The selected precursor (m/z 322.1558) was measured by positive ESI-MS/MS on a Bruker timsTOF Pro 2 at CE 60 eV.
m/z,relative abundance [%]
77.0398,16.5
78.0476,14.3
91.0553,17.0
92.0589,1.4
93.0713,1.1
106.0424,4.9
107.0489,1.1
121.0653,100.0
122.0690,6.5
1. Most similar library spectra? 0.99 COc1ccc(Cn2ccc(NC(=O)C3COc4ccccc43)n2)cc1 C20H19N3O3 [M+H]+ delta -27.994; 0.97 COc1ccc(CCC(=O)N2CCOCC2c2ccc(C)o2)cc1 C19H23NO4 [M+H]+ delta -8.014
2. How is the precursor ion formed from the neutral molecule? [M+H]+
3. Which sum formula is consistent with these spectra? C19H19N3O2
4. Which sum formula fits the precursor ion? C19H20N3O2+
5. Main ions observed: 121.0653 C8H9O+, 91.0553 C7H7+, 78.0476 C6H6+, 77.0398 C6H5+
6. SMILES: COc1ccc(CNc2nccn(-c3cccc(C)c3)c2=O)cc1
